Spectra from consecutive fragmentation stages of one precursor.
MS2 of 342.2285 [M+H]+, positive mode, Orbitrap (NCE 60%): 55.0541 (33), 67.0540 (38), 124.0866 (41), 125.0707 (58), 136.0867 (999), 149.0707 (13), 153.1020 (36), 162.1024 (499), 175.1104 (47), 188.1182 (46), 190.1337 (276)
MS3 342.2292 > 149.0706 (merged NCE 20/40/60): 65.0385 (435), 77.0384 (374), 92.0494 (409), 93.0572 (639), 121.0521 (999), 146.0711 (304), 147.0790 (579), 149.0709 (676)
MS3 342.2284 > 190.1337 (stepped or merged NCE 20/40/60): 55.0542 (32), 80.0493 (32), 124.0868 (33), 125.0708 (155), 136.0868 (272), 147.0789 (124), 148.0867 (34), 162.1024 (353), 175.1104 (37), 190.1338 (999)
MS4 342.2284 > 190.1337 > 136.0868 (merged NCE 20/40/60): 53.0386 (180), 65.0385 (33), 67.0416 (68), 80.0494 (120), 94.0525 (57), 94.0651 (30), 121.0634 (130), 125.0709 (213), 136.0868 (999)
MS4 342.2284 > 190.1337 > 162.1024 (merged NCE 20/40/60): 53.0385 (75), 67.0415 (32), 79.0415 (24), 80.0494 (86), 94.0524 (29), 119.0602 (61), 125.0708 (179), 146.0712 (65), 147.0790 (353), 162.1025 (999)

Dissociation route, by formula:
C19H28N5O+ -(C11H19N3)-> C8H9N2O+
C19H28N5O+ -(C8H12N2O)-> C11H16N3+ -(C4H6)-> C7H10N3+
C19H28N5O+ -(C8H12N2O)-> C11H16N3+ -(C2H4)-> C9H12N3+
1. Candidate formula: C19H27N5O
2. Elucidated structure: CCc1cnc(N2CCC(COc3ccc(C(C)(C)C)nn3)C2)nc1
